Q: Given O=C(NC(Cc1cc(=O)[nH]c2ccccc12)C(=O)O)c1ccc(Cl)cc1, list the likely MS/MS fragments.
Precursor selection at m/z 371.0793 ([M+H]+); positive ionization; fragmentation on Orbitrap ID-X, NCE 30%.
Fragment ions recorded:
138.9944	500
156.0208	24
170.0600	39
172.0757	26
216.0653	999
